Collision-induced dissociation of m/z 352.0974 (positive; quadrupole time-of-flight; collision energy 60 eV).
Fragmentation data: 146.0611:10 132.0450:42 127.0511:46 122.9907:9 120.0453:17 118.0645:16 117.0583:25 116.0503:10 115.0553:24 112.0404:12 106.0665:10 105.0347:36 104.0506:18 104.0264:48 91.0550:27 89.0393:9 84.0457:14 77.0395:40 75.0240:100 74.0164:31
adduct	[M+H]+
diagnostic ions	105.0347 = benzoyl; 77.0395 = phenyl
formula	C15H17N3O5S
name	N-cyclopropyl-3-[(1-methyl-2,5-dioxopyrrolidin-3-yl)sulfamoyl]benzamide
smiles	CN1C(=O)CC(NS(=O)(=O)c2cccc(C(=O)NC3CC3)c2)C1=O
